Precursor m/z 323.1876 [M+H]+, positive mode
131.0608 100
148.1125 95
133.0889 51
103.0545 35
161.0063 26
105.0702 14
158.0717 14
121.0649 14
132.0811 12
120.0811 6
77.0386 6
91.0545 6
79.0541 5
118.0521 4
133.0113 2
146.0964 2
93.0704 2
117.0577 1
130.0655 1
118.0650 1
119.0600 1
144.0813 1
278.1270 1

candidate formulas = C16H23FN4O2 (-0.6 ppm), C11H24ClFN8 (+2.1 ppm), C19H22N4O (+3.0 ppm), C15H30O5S (-3.3 ppm), C11H23F5N4O (+3.5 ppm); 24 CHNOPSFCl formulas within 10 ppm
formula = C19H22N4O
precursor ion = C19H23N4O+
fragments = 158.0717 C9H8N3+; 148.1125 C10H14N+; 133.0889 C9H11N+; 132.0811 C9H10N+; 131.0608 C8H7N2+; 120.0811 C8H10N+; 105.0702 C8H9+; 103.0545 C8H7+
rdbe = 11
smiles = CN(C)CC(NC(=O)Cn1ncc2ccccc21)c1ccccc1
instrument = Bruker timsTOF Pro 2
collision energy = 40 eV
ccs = 179.3
